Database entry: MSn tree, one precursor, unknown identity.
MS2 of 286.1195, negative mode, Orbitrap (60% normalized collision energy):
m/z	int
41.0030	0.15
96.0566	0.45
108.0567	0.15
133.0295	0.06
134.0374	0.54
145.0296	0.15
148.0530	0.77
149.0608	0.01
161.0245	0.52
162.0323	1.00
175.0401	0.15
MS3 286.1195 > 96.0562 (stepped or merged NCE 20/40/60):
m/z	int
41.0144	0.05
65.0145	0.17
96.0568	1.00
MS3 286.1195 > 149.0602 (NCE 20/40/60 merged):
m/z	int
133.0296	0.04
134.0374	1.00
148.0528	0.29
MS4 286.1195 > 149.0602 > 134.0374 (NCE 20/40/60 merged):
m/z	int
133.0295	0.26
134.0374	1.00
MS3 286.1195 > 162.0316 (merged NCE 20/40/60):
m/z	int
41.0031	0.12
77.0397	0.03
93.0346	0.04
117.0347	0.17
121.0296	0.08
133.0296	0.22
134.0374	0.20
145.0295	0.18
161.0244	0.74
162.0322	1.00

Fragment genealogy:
C15H16N3O3- -(C11H10O3)-> C4H6N3-
C15H16N3O3- -(C6H7N3O)-> C9H9O2- -(CH3)-> C8H6O2-
adduct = [M-H]-
formula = C15H17N3O3
smiles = c12cc(OC)ccc1OCC(C(=O)Nc1cc(C)[nH]n1)C2
